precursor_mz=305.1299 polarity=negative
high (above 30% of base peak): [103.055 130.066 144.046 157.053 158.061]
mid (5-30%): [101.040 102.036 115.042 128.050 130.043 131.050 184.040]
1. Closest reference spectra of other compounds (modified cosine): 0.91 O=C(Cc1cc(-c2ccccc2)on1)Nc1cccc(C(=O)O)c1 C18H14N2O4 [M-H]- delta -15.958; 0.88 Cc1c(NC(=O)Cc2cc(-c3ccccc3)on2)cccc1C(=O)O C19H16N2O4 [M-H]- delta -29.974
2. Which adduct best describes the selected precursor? [M-H]-
3. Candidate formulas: C19H18N2O2 (+1.1 ppm), C16H22ClF3 (+3.1 ppm), C17H17F3N2 (+9.1 ppm); 33 CHNOPSFCl formulas within 10 ppm
4. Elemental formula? C19H18N2O2
5. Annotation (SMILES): n1oc(-c2ccccc2)cc1CC(=O)Nc1ccccc1CC
6. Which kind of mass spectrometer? Bruker timsTOF Pro 2
7. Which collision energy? 40 eV
8. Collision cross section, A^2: 180.0
